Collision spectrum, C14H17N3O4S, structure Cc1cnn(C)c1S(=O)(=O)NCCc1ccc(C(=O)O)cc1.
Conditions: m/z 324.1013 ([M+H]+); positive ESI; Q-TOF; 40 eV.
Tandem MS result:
77.0397:31[C6H5+] 79.0551:25[C6H7+] 91.0551:167[C7H7+] 95.0610:48[C5H7N2+] 97.0767:191[C5H9N2+] 103.0548:151[C8H7+] 105.0706:149[C8H9+] 111.0557:172 119.0496:540[C8H7O+] 131.0496:603[C9H7O+] 149.0595:39[C9H9O2+] 159.0224:999[C5H7N2O2S+] 188.0495:30
Ion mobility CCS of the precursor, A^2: 161.4
